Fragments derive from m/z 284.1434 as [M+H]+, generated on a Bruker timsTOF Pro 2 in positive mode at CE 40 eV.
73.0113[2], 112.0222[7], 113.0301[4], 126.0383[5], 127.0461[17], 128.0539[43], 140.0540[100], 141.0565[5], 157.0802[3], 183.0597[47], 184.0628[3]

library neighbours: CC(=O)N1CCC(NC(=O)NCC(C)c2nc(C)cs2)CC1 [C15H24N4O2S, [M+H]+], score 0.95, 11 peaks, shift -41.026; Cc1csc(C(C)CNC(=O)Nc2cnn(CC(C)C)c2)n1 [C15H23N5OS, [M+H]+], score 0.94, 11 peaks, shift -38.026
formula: C13H21N3O2S
smiles: Cc1csc(C(C)CNC(=O)NC2CCOCC2)n1
